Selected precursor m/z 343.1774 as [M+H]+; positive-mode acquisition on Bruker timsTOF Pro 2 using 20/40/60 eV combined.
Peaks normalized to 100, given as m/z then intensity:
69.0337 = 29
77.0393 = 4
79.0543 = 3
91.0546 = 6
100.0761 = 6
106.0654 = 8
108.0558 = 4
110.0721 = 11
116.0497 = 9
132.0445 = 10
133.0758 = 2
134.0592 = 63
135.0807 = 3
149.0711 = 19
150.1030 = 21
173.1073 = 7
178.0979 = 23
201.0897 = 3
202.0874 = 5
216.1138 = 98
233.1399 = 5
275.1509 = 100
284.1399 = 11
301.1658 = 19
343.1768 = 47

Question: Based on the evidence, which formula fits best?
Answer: C18H22N4O3
Question: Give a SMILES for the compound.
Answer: CC(=O)NC(C)(C)c1noc(-c2ccccc2N(C)C(=O)C2CC2)n1
Question: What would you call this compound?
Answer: N-{2-[3-(2-acetamidopropan-2-yl)-1,2,4-oxadiazol-5-yl]phenyl}-N-methylcyclopropanecarboxamide
